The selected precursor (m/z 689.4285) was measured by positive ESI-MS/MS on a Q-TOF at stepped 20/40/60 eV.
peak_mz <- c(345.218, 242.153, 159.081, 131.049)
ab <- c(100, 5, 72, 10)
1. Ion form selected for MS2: [2M+H]+
2. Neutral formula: C20H28N2O3
3. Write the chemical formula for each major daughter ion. 345.218 C20H29N2O3+, 242.153 C16H20NO+, 159.081 C11H11O+, 131.049 C9H7O+
4. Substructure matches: amide; carbamate; benzene ring; piperidine
5. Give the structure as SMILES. CCOC(=O)N(C)C1CCN(C(=O)c2ccc(C3CCC3)cc2)CC1
6. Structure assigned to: ethyl N-[1-(4-cyclobutylbenzoyl)piperidin-4-yl]-N-methylcarbamate
